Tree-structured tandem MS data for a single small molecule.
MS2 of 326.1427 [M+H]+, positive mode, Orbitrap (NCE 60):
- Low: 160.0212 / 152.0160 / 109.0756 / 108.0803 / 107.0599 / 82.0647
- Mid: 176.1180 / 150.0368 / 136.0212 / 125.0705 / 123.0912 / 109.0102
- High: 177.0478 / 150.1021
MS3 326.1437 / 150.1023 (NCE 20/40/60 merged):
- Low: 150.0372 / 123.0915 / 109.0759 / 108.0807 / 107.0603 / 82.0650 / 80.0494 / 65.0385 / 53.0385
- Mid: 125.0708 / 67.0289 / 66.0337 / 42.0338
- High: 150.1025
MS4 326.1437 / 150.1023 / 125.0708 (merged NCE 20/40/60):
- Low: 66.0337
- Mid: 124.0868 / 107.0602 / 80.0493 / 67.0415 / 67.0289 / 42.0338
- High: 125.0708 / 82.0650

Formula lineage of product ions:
C17H20N5S+, minus C9H8N2S gives C8H12N3+
Formula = C17H19N5S
Smiles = Cc1cc(C)nc(N2CCN(c3nsc4ccccc34)CC2)n1
Name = 3-[4-(4,6-dimethylpyrimidin-2-yl)piperazin-1-yl]-1,2-benzothiazole
